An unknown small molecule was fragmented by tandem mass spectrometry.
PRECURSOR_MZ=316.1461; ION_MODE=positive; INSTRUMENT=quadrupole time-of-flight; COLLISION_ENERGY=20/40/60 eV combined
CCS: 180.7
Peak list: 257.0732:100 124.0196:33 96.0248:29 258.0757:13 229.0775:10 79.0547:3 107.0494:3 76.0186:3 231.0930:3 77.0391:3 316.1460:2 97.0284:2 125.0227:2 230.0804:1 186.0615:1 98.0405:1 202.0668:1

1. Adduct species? [M+H]+
2. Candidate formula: C17H18FN3O2
3. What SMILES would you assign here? Cc1ccc(NC(=O)c2cncc(F)c2)cc1C(=O)NC(C)C
